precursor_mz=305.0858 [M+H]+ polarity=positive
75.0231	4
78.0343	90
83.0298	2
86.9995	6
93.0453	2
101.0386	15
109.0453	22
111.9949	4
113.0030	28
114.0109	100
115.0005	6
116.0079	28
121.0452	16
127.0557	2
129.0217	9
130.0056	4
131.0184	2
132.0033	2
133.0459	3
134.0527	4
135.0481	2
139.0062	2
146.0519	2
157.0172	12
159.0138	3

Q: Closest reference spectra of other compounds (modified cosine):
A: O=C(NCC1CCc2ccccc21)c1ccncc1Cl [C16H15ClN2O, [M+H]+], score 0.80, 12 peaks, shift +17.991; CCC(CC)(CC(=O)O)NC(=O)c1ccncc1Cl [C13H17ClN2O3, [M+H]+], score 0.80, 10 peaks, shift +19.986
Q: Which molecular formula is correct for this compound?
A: C16H14ClFN2O
Q: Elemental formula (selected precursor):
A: C16H15ClFN2O+
Q: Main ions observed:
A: 121.0452 C8H6F+, 114.0109 C5H5ClN+, 109.0453 C7H6F+, 101.0386 C8H5+, 78.0343 C5H4N+
Q: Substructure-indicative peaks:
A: 109.0453 = fluorobenzyl
Q: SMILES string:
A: n1ccc(C(=O)NCC2(c3ccc(F)cc3)CC2)c(Cl)c1
Q: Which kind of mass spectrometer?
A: Bruker timsTOF Pro 2
Q: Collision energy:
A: 60 eV
Q: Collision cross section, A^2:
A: 173.3
